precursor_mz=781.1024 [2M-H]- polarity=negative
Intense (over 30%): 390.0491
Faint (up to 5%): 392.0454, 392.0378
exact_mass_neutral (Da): 391.0547
Neutral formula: C15H13ClF3N3O4
Equivalents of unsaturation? 9
Instrument: Bruker timsTOF Pro 2
Collision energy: 20 eV
CCS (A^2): 251.5
